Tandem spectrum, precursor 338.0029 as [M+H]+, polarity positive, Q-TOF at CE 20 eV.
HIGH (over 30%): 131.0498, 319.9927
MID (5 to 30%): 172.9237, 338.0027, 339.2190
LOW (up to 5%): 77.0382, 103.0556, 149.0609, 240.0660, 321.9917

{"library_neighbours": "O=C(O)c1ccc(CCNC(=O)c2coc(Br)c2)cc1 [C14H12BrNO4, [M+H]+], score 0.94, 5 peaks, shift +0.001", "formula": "C14H12BrNO4", "precursor_ion": "C14H13BrNO4+", "smiles": "c1cc(CCNC(=O)c2ccc(Br)o2)ccc1C(=O)O"}
